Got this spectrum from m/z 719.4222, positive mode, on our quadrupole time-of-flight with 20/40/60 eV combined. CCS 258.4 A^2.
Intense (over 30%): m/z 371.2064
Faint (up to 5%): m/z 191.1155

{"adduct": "[2M+Na]+", "neutral_mass": "348.2161", "formula": "C18H28N4O3", "smiles": "Cc1noc(C)c1C(C)CNC(=O)N1CCCN(C(=O)C2CC2)CC1"}
